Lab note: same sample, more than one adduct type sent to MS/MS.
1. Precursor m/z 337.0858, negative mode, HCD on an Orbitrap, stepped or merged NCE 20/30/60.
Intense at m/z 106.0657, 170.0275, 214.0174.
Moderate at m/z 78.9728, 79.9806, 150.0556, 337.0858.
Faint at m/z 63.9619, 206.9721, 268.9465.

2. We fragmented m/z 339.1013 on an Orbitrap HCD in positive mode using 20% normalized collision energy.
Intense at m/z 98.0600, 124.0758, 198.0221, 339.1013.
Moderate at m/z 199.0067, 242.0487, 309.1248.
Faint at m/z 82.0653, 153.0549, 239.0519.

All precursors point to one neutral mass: 338.0931 from 337.0858 as [M-H]-; 338.0940 from 339.1013 as [M+H]+.
1. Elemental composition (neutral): C15H18N2O5S
2. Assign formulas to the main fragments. from the [M-H]- precursor, 214.0174 C8H8NO4S-, 170.0275 C7H8NO2S-, 106.0657 C7H8N-, 79.9806 H2NO2S-, 78.9728 HNO2S-
3. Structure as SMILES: Cc1cc(C(=O)O)ccc1S(=O)(=O)NC(C)c1c(C)noc1C
